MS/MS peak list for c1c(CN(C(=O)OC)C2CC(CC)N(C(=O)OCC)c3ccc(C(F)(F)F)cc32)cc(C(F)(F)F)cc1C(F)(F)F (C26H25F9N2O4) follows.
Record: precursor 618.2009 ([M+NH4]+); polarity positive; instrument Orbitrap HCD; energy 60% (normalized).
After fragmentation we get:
- MID [5-30%]: 166.046 [C9H6F2N+] 172.037 [C8H5F3N+] 198.053 [C10H7F3N+] 226.084 [C12H11F3N+] 254.080
- HIGH [30-100%]: 186.053 [C9H7F3N+] 200.068 [C10H9F3N+] 228.100 [C12H13F3N+]
